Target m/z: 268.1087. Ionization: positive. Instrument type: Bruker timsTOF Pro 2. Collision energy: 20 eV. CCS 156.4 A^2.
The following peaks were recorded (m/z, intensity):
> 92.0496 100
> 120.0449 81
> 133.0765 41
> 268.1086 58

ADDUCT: [M+H]+
NEUTRAL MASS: 267.1008
FORMULA: C15H13N3O2
SMILES: c12ccccc1oc(N(C)C(=O)c1cccc(C)n1)n2
